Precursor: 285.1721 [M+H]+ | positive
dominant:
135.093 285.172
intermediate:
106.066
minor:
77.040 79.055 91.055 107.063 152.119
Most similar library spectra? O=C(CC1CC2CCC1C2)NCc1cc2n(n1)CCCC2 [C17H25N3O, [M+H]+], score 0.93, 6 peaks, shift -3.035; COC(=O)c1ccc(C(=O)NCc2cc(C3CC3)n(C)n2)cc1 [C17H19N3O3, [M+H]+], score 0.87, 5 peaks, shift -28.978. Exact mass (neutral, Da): 284.1637. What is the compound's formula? C16H20N4O. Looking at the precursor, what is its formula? C16H21N4O+. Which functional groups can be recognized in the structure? amide; pyridine; pyrazole. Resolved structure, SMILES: O=C(CCc1ccncc1)NCc1cc2n(n1)CCCC2. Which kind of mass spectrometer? Bruker timsTOF Pro 2. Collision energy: stepped 20/40/60 eV. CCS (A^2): 161.1.
